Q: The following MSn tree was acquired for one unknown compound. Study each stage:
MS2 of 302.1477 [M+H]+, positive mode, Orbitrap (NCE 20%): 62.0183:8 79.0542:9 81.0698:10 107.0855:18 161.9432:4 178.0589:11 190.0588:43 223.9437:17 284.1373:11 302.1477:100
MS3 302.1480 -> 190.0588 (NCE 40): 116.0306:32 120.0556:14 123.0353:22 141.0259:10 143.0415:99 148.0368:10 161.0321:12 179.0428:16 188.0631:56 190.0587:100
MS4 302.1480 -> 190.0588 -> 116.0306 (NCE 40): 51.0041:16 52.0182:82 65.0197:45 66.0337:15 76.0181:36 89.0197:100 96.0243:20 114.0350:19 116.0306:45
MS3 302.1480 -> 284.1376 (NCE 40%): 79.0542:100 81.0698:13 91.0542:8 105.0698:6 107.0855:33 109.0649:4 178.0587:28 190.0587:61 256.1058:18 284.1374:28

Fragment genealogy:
C14H19F3N3O+ -(C7H12O)-> C7H7F3N3+
C14H19F3N3O+ -(H2O)-> C14H17F3N3+
- Elemental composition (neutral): C14H18F3N3O
- SMILES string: Cc1cc(C(F)(F)F)nc(N2CCCC23CCOCC3)n1
